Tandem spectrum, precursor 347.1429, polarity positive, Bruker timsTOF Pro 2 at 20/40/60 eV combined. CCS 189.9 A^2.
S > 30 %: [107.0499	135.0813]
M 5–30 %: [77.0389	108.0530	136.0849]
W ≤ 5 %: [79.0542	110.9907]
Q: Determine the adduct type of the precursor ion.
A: [M+H]+
Q: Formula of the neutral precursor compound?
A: C18H22N2O3S
Q: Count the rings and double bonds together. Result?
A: 9
Q: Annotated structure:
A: C(CC(=O)N(C)Cc1ccc(OCC)cc1)NC(=O)c1ccsc1
